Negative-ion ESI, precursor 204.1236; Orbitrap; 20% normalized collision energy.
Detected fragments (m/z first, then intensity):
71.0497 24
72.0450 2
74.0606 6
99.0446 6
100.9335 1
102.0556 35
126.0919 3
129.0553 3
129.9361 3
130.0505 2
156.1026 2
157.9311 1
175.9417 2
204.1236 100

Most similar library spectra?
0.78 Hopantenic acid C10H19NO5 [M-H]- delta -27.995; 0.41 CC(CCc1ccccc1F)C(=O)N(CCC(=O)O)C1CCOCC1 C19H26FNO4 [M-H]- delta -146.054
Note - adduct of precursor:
[M-H]-
Chemical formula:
C9H19NO4
Notes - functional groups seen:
amide; alcohol
Tentative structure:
CC(C)(CO)C(O)C(=O)NCCCO
